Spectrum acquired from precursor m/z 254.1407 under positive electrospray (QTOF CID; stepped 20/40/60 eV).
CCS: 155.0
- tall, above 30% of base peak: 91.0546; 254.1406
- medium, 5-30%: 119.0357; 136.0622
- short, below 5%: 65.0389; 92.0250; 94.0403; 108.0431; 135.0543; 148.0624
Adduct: [M+H]+
Neutral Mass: 253.1327
Precursor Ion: C14H16N5+
Diagnostic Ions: 136.0622 = protonated adenine, 91.0546 = benzyl/tropylium
Formula: C14H15N5
Rdbe: 10
Smiles: c1ccc(CCCNc2ncnc3[nH]cnc23)cc1
